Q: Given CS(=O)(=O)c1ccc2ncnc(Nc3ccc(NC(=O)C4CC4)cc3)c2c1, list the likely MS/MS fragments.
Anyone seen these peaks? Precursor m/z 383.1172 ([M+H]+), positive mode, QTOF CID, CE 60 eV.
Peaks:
Dominant (over 30%): m/z 208.0862 / 221.0833 / 235.0989 / 236.1061 / 263.0934
Intermediate (5 to 30%): m/z 130.0531 / 196.0882 / 209.0942 / 234.0902 / 275.1303 / 303.1242
Ion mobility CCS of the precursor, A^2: 205.3
